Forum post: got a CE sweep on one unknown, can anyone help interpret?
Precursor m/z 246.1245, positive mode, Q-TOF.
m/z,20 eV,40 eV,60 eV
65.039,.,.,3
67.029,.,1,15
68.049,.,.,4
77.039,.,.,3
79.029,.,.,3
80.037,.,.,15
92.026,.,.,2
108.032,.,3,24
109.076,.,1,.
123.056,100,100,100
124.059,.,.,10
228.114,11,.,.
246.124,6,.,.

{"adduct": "[M+H]+", "fragments": "228.114 C13H14N3O+; 123.056 C6H7N2O+; 108.032 C5H4N2O+; 80.037 C4H4N2+; 67.029 C3H3N2+", "formula": "C13H15N3O2", "smiles": "CCc1cc(C(=O)Nc2ccccc2OC)[nH]n1"}
